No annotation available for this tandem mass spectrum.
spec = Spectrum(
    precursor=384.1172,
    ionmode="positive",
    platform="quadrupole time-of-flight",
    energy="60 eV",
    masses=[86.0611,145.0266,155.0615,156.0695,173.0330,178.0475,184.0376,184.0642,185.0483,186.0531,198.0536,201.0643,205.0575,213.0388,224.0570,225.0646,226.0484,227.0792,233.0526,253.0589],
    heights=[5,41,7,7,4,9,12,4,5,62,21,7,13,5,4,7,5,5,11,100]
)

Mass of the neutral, [M+H]+ basis: 384.1172 - 1.0073 = 383.1099 Da
Taking C17H16F3N3O4 from the 137 candidates at 10 ppm (+1.7 ppm error, RDBE 10).
Peak-by-peak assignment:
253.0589 C12H8F3N2O+, loss of C5H9NO3
233.0526 C12H7F2N2O+, loss of C5H10FNO3
227.0792 C11H10F3N2+, loss of C6H7NO4
225.0646 C11H8F3N2+, loss of C6H9NO4
224.0570 C13H8N2O2+, loss of C4H9F3NO2
205.0575 C11H7F2N2+, loss of C6H10FNO4
145.0266 C7H4F3+, loss of C10H13N3O4
86.0611 C4H8NO+, loss of C13H9F3N2O3
Possible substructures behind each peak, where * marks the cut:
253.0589 *C(=O)c1cnn(-c2cccc(C(F)(F)F)c2)c1C
227.0792 *c1cnn(-c2cccc(C(F)(F)F)c2)c1C
225.0646 *c1cnn(-c2cccc(C(F)(F)F)c2)c1C
145.0266 *c1cccc(C(F)(F)F)c1
It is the C17H16F3N3O4 compound drawn as Cc1c(C(=O)N2CCOCC2C(=O)O)cnn1-c1cccc(C(F)(F)F)c1.
